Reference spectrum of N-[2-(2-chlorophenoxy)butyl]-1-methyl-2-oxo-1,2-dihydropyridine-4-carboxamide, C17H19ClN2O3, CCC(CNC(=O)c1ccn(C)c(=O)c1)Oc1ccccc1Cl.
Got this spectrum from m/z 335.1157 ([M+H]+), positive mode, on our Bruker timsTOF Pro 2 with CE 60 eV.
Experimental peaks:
80.050 178 C5H6N+
108.045 77 C6H6NO+
109.053 549
136.040 43 C7H6NO2+
136.076 999 C8H10NO+
150.092 84 C9H12NO+
153.066 102 C7H9N2O2+
177.067 57 C9H9N2O2+
Ion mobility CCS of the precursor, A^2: 177.3
